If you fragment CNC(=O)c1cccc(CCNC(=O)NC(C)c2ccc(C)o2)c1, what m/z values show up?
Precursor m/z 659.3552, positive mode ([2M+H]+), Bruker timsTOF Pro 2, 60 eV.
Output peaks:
- below 5%: 81.0706
- 5-30%: 148.0768, 162.0934, 174.0556, 179.1195, 191.0829, 222.1234
- above 30% of base peak: 109.0652, 205.0983
CCS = 245.3
